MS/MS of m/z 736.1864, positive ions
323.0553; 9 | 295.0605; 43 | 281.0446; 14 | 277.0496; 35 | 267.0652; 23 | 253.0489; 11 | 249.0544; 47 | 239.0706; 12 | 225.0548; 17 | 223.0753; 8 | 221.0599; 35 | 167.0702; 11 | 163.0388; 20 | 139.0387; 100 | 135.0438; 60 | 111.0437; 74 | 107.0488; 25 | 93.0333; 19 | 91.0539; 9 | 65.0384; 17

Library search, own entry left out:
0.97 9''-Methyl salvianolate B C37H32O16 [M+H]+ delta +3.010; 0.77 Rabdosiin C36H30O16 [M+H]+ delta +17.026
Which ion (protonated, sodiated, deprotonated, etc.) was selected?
[M+NH4]+
State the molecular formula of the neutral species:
C36H30O16
Which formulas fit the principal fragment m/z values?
295.0605 C17H11O5+, 277.0496 C17H9O4+, 249.0544 C16H9O3+, 221.0599 C15H9O2+, 139.0387 C7H7O3+, 135.0438 C8H7O2+, 111.0437 C6H7O2+, 107.0488 C7H7O+
Diagnostic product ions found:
163.0388 = caffeoyl acylium, 107.0488 = hydroxybenzyl
Pathway/superclass/class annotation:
Shikimates and Phenylpropanoids / Lignans
Which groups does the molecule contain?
carboxylic acid, ester, phenol, benzene ring
Translate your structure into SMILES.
O=C(C=Cc1ccc(O)c2c1C(C(=O)OC(Cc1ccc(O)c(O)c1)C(=O)O)C(c1ccc(O)c(O)c1)O2)OC(Cc1ccc(O)c(O)c1)C(=O)O
Assigned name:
Salvianolic acid B
Taxa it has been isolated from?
Salvia miltiorrhiza, Salvia yunnanensis, Salvia chinensis, among others
MS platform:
Orbitrap ID-X
Which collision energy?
NCE 60
